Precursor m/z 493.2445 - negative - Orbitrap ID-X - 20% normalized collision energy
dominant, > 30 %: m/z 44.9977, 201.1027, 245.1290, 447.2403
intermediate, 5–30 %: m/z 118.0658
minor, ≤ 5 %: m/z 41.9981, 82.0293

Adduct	[M+HCOO]-
Formula	C26H32N4O3
Neutral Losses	CH2O2 (formic acid from the adduct) to 447.2403
Rdbe	13
Smiles	CC(NC(=O)N1CC(c2ccccc2)C2COCCC21)c1ccc(NC(=O)NC2CC2)cc1
